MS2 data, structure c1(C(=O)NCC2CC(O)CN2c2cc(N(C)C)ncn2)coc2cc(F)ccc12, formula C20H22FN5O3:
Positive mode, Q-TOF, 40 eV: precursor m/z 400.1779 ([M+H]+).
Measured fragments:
Medium (5-30%): [181.1091, 139.0984 [C6H11N4+], 382.1679 [C20H21FN5O2+]]
Strong (30-100%): [221.1403, 203.1299, 163.0195 [C9H4FO2+], 400.1785 [C20H23FN5O3+]]
Collision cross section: 198.1
